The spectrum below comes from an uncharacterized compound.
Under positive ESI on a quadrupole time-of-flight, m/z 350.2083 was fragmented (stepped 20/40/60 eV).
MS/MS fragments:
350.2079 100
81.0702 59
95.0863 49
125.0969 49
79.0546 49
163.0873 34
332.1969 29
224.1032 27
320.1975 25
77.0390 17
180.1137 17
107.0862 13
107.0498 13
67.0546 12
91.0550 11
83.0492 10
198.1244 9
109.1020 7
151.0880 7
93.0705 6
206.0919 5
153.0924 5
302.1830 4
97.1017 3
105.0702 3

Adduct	[M+H]+
Neutral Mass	349.2002
Precursor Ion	C18H28N3O4+
Fragments	163.0873 C9H11N2O+, 125.0969 C8H13O+, 95.0863 C7H11+, 81.0702 C6H9+, 79.0546 C6H7+
Formula	C18H27N3O4
Rdbe	7
Groups	amide; alcohol
Smiles	Cc1noc(C2CC(O)C(CNC(=O)C3(C4CC4)CCOCC3)C2)n1
